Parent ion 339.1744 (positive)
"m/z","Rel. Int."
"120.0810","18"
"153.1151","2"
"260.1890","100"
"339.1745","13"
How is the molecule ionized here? [M+H]+
Possible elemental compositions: C12H21F3N6O2 (-2.0 ppm), C17H26N2O3S (+2.1 ppm), C10H20F6N6 (+5.2 ppm), C17H23FN2O4 (+8.7 ppm); 44 CHNOPSFCl formulas within 10 ppm
Which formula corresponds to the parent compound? C17H26N2O3S
Precursor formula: C17H27N2O3S+
Which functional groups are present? amide; aniline nitrogen; sulfonamide; benzene ring; long alkyl chain
Output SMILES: Cc1ccccc1N(CC(=O)N1CCCCCCC1)S(C)(=O)=O
Give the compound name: N-[2-(azocan-1-yl)-2-oxoethyl]-N-(2-methylphenyl)methanesulfonamide
Which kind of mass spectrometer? Bruker timsTOF Pro 2
Energy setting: 20 eV
Collision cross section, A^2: 173.3
